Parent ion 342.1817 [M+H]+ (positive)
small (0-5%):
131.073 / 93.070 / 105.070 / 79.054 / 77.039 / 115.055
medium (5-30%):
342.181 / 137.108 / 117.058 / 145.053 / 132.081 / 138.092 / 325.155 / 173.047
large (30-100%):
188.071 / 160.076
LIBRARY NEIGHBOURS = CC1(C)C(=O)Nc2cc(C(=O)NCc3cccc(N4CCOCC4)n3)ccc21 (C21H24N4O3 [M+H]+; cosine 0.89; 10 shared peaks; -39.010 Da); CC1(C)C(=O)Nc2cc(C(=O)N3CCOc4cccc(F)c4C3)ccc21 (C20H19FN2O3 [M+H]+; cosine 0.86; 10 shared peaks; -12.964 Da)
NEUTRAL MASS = 341.1739
FORMULA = C19H23N3O3
GROUPS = amide, lactam, benzene ring
SMILES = C1CC1C1NC(=O)CCC1NC(=O)c1ccc2c(c1)NC(=O)C2(C)C
INSTRUMENT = Bruker timsTOF Pro 2
COLLISION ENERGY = 20/40/60 eV combined
CCS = 195.2
